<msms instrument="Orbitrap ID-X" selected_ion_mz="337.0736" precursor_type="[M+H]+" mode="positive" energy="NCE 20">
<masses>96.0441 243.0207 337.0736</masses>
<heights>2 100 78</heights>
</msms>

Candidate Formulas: C19H13ClN2O2 (-0.7 ppm), C15H11F3N4S (+2.0 ppm), C12H13ClN8S (-2.7 ppm); 53 CHNOPSFCl formulas within 5 ppm
Formula: C19H13ClN2O2
Fragments: 243.0207 C14H8ClO2+
Smiles: O=C(Nc1ccncc1)c1ccccc1C(=O)c1ccc(Cl)cc1
